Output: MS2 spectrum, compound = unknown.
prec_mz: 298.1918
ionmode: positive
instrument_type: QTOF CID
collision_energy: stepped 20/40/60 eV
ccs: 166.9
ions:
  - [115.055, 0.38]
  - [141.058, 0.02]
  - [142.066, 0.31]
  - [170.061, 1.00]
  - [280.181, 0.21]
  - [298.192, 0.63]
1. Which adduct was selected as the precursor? [M+H]+
2. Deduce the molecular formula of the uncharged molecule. C18H23N3O
3. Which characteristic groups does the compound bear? amide, secondary amine, benzene ring, pyridine, piperidine
4. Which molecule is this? methyl({[1-(2-methylquinoline-8-carbonyl)piperidin-3-yl]methyl})amine
5. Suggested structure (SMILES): CNCC1CCCN(C(=O)c2cccc3ccc(C)nc23)C1
